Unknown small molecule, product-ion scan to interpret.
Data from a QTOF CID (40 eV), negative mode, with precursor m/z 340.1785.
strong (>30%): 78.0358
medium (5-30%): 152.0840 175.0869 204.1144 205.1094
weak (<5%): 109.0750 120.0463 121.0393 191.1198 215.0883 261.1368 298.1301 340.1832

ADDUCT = [M-H]-
FORMULA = C18H23N5O2
SMILES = CC(C)n1cc(C(=O)N2CCC(NC(=O)c3cccnc3)CC2)cn1
